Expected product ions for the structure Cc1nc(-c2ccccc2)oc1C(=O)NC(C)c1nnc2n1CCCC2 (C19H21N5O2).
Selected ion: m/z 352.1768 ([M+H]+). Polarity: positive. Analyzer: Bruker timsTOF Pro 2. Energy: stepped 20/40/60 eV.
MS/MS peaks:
W [below 5%]: m/z 108.0566; 193.1094
M [5-30%]: m/z 124.0879; 130.0658; 158.0611; 186.0560
S [above 30% of base peak]: m/z 150.1035; 352.1785
